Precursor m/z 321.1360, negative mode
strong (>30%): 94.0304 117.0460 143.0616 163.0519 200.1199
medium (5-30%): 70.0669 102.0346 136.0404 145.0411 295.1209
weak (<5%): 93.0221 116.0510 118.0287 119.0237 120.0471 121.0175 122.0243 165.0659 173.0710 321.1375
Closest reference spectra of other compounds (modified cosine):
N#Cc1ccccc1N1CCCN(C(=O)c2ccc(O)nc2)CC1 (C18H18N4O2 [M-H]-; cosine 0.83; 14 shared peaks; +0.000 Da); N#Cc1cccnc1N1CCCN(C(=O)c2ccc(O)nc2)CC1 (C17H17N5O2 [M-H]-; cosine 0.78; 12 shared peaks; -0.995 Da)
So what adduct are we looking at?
[M-H]-
Formulas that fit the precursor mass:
C18H18N4O2 (+0.9 ppm), C16H23N2O3P (-4.2 ppm), C16H17F3N4 (+8.5 ppm), C15H28ClO3P (-9.9 ppm); 40 CHNOPSFCl formulas within 10 ppm
Which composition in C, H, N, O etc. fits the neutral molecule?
C18H18N4O2
What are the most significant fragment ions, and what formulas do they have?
163.0519 C8H7N2O2-; 117.0460 C7H5N2-; 94.0304 C5H4NO-
What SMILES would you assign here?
N#Cc1ccccc1N1CCCN(C(=O)c2cccnc2O)CC1
MS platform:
Bruker timsTOF Pro 2
Energy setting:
40 eV
CCS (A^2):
176.8
